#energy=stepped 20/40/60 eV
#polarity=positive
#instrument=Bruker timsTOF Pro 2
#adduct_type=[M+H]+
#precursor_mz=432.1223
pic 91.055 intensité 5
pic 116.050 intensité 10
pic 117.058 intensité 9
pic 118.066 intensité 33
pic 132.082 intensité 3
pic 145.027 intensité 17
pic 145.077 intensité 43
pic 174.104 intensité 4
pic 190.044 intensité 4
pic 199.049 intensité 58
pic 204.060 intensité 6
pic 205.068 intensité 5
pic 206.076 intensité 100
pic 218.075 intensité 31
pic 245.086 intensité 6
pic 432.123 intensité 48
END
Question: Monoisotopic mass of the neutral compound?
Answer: 431.1140
Question: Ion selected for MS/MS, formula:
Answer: C19H17F3N7S+
Question: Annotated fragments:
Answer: 218.075 C11H12N3S+; 206.076 C10H12N3S+; 145.027 C7H4F3+
Question: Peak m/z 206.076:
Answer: C10H12N3S+
Question: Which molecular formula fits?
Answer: C19H16F3N7S
Question: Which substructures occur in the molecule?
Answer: thioether; benzene ring; trifluoromethyl
Question: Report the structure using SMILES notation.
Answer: n1(C)c(SCc2nnnn2-c2ccc(C(F)(F)F)cc2)nnc1-c1ccccc1C
